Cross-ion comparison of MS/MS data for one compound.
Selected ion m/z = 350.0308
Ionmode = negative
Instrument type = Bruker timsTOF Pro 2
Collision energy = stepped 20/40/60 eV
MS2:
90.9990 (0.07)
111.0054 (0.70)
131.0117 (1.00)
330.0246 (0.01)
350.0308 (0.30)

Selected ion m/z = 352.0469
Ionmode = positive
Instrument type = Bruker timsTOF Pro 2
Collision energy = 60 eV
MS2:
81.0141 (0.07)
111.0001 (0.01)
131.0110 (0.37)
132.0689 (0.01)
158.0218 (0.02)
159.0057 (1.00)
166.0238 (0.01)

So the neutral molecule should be 351.0381 from 350.0308 as [M-H]-; 351.0396 from 352.0469 as [M+H]+.
From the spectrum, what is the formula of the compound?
C16H9ClF3N3O
Propose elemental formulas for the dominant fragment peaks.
from the [M+H]+ precursor, 159.0057 C7H2F3O+, 131.0110 C6H2F3+
Structure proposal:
c1c(F)cc(F)c(C(=O)Nc2ccnn2-c2ccc(Cl)cc2)c1F
